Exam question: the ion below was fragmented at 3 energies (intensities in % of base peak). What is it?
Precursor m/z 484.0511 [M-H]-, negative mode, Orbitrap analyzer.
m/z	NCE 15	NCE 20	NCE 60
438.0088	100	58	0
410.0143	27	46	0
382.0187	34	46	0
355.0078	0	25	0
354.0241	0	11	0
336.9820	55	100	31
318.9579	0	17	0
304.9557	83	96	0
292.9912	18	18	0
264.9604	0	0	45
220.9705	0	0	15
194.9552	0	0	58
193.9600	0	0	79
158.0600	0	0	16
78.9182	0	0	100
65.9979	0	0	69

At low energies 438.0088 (C20H13BrN3O4-) dominates the spectrum; 78.9182 (Br-) does so at high energies.
{"fragments": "438.0088 C20H13BrN3O4-; 410.0143 C19H13BrN3O3-; 382.0187 C18H13BrN3O2-; 336.9820 C13H10BrN2O4-; 318.9579 C12H6BrN3O3-; 304.9557 C12H6BrN2O3-; 292.9912 C12H10BrN2O2-; 264.9604 C10H6BrN2O2-", "formula": "C22H20BrN3O5", "smiles": "c1ccc(CNC(=O)COc2cc(=O)n(-c3cccc(Br)c3)nc2C(=O)OCC)cc1"}
